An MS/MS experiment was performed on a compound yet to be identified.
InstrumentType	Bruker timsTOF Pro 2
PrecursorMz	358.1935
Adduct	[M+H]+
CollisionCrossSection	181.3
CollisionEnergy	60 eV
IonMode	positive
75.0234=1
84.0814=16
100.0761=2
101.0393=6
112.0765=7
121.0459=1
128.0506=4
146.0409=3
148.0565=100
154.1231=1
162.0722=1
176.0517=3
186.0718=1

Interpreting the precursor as [M+H]+ gives M = 358.1935 - 1.0073, i.e. 357.1862 Da.
Candidates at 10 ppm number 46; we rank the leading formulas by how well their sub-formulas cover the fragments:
C20H24FN3O2 +2.7 ppm, 100%
C13H21F2N9O +7.0 ppm, 99%
C15H22F3N7 -7.4 ppm, 98%
C13H24FN9S +0.8 ppm, 97%
Candidates C20H24FN3O2 and C13H21F2N9O explain the spectrum equally; C20H24FN3O2 is correct (+2.7 ppm, RDBE 10).
Main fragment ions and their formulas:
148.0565 C9H7FN+, loss of C11H18N2O2
146.0409 C9H5FN+, loss of C11H20N2O2
112.0765 C6H10NO+, loss of C14H15FN2O
84.0814 C5H10N+, loss of C15H15FN2O2; tetrahydropyridinium (piperidine type)
Portions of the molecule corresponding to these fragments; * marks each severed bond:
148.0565 *Cc1c[nH]c2ccc(F)cc12
146.0409 *Cc1c[nH]c2ccc(F)cc12
84.0814 *C1CCCN(*)C1
Result: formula C20H24FN3O2, SMILES O=C(NCC1CC1)C1CCCN(C(=O)Cc2c[nH]c3ccc(F)cc23)C1
The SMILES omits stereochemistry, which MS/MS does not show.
